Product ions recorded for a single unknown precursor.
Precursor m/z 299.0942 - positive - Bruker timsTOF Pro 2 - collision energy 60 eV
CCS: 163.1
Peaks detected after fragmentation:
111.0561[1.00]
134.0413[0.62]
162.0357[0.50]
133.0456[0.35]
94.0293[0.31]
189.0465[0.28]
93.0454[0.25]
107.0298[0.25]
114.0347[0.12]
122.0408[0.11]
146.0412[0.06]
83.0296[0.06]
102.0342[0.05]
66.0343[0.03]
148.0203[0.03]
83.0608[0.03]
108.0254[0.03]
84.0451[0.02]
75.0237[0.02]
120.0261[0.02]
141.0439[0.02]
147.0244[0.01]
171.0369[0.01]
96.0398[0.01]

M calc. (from [M+H]+): 299.0942 - 1.0073 = 298.0869 Da
44 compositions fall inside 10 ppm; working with C15H11FN4O2 (+1.1 ppm; RDBE 12).
Taking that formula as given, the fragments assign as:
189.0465 C10H6FN2O+, loss of C5H6N2O
146.0412 C9H5FN+, loss of C6H7N3O2
94.0293 C5H4NO+, loss of C10H8FN3O
66.0343 C4H4N+, loss of C11H8FN3O2
Fragmentation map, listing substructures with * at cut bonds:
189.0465 *C(=O)c1c[nH]nc1-c1ccccc1F
94.0293 *c1ncccc1O
The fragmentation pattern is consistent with O=C(Nc1ncccc1O)c1c[nH]nc1-c1ccccc1F, formula C15H11FN4O2.
